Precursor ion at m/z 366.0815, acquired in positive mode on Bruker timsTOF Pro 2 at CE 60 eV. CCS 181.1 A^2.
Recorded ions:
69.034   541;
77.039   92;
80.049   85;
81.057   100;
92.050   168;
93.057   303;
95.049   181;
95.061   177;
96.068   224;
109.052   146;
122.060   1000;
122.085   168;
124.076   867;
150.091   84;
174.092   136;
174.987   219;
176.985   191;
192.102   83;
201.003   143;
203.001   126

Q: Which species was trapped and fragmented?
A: [M+H]+
Q: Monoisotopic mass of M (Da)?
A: 365.0739
Q: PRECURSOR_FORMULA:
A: C16H21BrN3O2+
Q: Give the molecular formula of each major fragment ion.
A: 174.987 C5H8BrN2+; 124.076 C7H10NO+; 122.060 C7H8NO+; 96.068 C5H8N2+; 95.061 C5H7N2+; 95.049 C6H7O+; 93.057 C6H7N+; 69.034 C4H5O+
Q: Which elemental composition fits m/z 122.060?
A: C7H8NO+
Q: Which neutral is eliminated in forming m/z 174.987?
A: C11H13NO2
Q: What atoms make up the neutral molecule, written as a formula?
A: C16H20BrN3O2
Q: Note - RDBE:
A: 8
Q: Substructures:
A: amide, methoxy, benzene ring, pyrazole, aryl bromide
Q: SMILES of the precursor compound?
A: COc1ccc(NC(=O)CC(C)n2nc(C)c(Br)c2C)cc1
